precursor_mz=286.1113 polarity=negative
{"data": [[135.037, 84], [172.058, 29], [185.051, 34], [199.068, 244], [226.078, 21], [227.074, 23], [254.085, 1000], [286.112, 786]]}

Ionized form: [M-H]-. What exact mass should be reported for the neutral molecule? 287.1182. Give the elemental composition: C14H14FN5O. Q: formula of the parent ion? C14H13FN5O-. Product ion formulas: 254.085 C13H9FN5-, 199.068 C12H8FN2-, 185.051 C11H6FN2-, 135.037 C7H4FN2-. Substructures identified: methoxy; aniline nitrogen; nitrile; benzene ring; pyrrolidine; aryl fluoride. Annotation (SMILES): COC1CN(c2cccc(F)c2C#N)CC1c1c[nH]nn1. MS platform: Bruker timsTOF Pro 2. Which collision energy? 20 eV. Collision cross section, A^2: 169.2.
